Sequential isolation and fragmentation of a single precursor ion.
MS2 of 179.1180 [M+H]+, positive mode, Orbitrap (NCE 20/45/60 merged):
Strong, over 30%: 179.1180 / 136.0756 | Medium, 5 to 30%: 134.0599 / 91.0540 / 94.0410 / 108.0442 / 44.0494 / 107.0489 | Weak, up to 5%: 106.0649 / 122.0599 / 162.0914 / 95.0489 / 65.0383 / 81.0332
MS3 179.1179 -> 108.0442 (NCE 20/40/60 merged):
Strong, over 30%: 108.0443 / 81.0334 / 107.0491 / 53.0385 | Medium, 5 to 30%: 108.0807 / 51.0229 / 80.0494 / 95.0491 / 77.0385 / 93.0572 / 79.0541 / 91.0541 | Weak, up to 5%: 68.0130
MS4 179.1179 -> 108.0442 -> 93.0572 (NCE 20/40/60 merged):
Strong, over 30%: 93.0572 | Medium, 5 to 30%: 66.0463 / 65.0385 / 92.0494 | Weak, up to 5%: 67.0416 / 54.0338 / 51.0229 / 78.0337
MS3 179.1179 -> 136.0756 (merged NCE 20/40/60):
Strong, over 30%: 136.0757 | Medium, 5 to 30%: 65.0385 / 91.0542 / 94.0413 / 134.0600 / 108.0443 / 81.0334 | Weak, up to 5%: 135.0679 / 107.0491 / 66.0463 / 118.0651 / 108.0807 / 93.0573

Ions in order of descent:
C10H15N2O+ -(C4H9N)-> C6H6NO+
C10H15N2O+ -(C2H5N)-> C8H10NO+
Composition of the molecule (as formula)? C10H14N2O. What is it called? 1-(4-Hydroxyphenyl)piperazine. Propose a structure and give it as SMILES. Oc1ccc(N2CCNCC2)cc1.
